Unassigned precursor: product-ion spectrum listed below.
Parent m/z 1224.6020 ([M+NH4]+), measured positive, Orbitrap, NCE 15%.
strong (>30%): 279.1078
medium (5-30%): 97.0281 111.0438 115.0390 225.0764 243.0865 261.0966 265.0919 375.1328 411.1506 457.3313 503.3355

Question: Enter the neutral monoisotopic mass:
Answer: 1206.5669
Question: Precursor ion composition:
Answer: C57H94NO27+
Question: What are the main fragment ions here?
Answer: 411.1506 C16H27O12+, 279.1078 C11H19O8+, 265.0919 C10H17O8+, 261.0966 C11H17O7+, 243.0865 C11H15O6+, 115.0390 C5H7O3+, 97.0281 C5H5O2+
Question: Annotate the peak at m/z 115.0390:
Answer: C5H7O3+
Question: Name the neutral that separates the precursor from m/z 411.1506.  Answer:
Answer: C41H67NO15
Question: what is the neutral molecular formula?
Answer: C57H90O27
Question: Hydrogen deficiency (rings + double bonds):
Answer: 13
Question: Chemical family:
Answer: Terpene glycosides
Question: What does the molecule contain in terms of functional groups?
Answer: carboxylic acid, ester, alcohol, glycoside
Question: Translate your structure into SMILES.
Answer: C1(O)C(CO)OC(OC2C(O)CC3(C)C(CCC4(C)C3CC=C3C5CC(C)(C)CCC5(C(=O)OC5OCC(O)C(O)C5OC5OC(C)C(OC6OCC(O)C(O)C6O)C(O)C5O)CCC34C)C2(C)C(=O)O)C(OC2OCC(O)C(O)C2O)C1O
